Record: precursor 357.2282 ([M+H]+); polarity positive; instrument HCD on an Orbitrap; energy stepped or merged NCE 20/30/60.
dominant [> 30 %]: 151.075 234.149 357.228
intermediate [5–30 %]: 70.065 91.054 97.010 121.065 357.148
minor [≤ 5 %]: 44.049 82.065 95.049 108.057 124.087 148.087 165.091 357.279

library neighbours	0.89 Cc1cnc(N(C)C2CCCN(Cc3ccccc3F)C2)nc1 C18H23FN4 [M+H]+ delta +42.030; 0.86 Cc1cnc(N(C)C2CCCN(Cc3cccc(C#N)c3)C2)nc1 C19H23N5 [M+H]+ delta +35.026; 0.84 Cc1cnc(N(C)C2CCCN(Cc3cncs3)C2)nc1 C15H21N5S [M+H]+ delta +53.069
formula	C20H28N4O2
fragments	234.149 C14H20NO2+, 151.075 C9H11O2+, 121.065 C8H9O+, 91.054 C7H7+, 70.065 C4H8N+, 44.049 C2H6N+
smiles	COc1cc(CN2CCCC(N(C)c3ncc(C)cn3)C2)cc(OC)c1
name	N-{1-[(3,5-dimethoxyphenyl)methyl]piperidin-3-yl}-N,5-dimethylpyrimidin-2-amine
